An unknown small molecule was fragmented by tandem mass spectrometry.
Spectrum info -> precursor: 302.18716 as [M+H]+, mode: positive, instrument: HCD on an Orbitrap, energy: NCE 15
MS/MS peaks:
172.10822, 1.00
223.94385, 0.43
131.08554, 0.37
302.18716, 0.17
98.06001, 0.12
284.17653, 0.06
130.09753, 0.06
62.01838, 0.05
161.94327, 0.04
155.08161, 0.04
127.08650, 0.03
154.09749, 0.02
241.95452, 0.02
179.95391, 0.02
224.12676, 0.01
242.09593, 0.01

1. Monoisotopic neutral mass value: 301.1790
2. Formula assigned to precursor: C17H24N3O2+
3. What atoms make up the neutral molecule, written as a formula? C17H23N3O2
4. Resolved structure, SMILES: O=C1CCN(CC(=O)NC2CCCc3ccccc32)CCN1
